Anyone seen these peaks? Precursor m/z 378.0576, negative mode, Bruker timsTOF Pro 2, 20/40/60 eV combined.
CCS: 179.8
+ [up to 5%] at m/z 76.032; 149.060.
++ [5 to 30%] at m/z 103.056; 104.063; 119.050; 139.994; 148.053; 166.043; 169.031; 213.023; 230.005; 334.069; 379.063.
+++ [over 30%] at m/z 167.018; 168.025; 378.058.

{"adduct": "[M-H]-", "formula": "C18H18ClNO4S", "smiles": "O=C(O)CCc1ccc(S(=O)(=O)N2CCCc3cc(Cl)ccc32)cc1"}
